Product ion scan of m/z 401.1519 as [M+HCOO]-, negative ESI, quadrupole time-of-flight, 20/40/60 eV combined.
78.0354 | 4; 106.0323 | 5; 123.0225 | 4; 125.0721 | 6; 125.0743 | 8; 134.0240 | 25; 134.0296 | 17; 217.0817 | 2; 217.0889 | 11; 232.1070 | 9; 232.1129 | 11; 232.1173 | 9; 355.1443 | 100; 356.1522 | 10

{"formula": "C15H24N4O4S", "precursor_ion": "C16H25N4O6S-", "fragments": "356.1522 C15H24N4O4S-, 355.1443 C15H23N4O4S-, 232.1070 C12H14N3O2-, 134.0296 C4H8NO2S-, 134.0240 C7H4NO2-, 125.0721 C6H9N2O-, 106.0323 C3H8NOS-, 78.0354 C5H4N-", "rdbe": "6", "smiles": "COc1ccc(NC(=O)CN2CCN(S(=O)(=O)N(C)C)CC2)cc1"}
